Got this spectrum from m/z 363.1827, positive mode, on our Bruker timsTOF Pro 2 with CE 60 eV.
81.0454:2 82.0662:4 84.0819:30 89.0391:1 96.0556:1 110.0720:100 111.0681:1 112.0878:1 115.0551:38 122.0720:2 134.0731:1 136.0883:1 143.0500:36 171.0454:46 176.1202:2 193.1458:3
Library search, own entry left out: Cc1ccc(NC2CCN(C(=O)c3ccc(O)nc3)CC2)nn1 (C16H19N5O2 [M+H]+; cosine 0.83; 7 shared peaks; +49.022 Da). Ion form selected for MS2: [M+H]+. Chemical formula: C21H22N4O2. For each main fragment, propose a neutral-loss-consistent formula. 171.0454 C11H7O2+, 143.0500 C10H7O+, 115.0551 C9H7+, 110.0720 C5H8N3+, 84.0819 C5H10N+, 82.0662 C5H8N+. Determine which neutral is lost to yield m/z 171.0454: C10H16N4. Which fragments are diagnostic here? 84.0819 = tetrahydropyridinium (piperidine type). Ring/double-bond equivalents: 13. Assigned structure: CN(c1cccnn1)C1CCN(C(=O)c2ccc3ccccc3c2O)CC1.
